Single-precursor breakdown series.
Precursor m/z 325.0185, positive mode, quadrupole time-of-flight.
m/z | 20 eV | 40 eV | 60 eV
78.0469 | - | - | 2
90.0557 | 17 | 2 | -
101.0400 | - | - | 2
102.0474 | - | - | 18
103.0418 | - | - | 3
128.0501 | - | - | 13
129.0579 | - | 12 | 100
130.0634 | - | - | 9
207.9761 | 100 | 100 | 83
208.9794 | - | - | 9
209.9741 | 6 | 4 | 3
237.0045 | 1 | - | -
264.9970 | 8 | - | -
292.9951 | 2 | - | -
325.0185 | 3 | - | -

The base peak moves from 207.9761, C9H7BrN+, at the lowest energy to 129.0579, C9H7N+, at the highest.
Adduct	[M+H]+
Fragments	207.9761 C9H7BrN+, 129.0579 C9H7N+, 128.0501 C9H6N+, 90.0557 C3H8NO2+
Formula	C13H13BrN2O3
Smiles	Brc1ccc2c(CC(=O)NCC(=O)OC)c[nH]c2c1
